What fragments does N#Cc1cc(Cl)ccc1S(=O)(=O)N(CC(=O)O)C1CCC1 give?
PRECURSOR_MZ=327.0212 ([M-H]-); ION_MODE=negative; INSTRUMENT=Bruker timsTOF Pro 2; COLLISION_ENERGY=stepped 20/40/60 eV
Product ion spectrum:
135.996:1.000, 150.012:0.044, 151.992:0.316, 199.958:0.481, 219.069:0.025, 269.016:0.127, 327.022:0.077
Ion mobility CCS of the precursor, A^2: 169.3
